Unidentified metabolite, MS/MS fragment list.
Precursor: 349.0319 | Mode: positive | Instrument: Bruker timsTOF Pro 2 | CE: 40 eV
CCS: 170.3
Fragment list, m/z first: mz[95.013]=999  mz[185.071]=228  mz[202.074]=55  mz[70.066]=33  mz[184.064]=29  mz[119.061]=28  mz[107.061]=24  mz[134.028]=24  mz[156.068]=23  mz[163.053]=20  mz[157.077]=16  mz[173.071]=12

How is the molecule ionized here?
[M+H]+
Fragment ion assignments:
202.074 C11H10N2O2+; 185.071 C11H9N2O+; 95.013 C5H3O2+
Label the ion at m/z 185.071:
C11H9N2O+
Identify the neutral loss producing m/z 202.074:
C4H3O2S2
Top-ranked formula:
C15H12N2O4S2
2D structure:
S(=O)(=O)(Nc1ccccc1NC(=O)c1ccoc1)c1cccs1
So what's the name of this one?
N-[2-(thiophene-2-sulfonamido)phenyl]furan-3-carboxamide
